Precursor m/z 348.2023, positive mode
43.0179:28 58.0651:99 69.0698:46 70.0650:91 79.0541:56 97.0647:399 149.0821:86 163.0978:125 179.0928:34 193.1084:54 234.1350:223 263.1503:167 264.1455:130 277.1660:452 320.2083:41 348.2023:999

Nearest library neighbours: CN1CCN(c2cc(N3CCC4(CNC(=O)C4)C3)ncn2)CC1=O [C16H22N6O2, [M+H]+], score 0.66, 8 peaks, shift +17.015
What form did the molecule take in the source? [M+H]+
Give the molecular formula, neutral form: C17H25N5O3
Which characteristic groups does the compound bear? lactam; piperazine; morpholine; pyrimidine
Structure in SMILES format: C1C(=O)N(C)CCN1c1cc(N2CCOC3(CCCOC3)C2)ncn1
Instrument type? Orbitrap ID-X, MSn scans merged into one pseudo-MS2
CE: merged NCE 20/40/45/60
